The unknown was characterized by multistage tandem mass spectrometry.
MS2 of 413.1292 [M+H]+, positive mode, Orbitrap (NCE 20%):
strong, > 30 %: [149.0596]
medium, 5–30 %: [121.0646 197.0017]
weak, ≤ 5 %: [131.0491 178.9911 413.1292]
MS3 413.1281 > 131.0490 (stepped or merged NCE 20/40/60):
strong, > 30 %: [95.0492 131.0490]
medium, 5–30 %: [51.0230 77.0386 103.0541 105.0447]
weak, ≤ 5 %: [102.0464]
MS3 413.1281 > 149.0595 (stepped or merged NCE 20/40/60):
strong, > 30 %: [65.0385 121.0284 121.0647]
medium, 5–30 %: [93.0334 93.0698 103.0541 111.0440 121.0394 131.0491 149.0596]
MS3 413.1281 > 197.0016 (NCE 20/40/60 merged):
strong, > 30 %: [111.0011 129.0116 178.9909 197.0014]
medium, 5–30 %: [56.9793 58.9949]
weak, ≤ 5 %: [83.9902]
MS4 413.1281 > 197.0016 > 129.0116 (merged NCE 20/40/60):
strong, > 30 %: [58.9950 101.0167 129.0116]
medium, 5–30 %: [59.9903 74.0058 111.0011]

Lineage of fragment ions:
C20H21N4O4S+ -(C11H14N4O3S)-> C9H7O+
C20H21N4O4S+ -(C11H12N4O2S)-> C9H9O2+
Candidate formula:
C20H20N4O4S
Give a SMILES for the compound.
CCOc1ccccc1C(=O)N1CCN(C(=O)c2cnc3sccn3c2=O)CC1
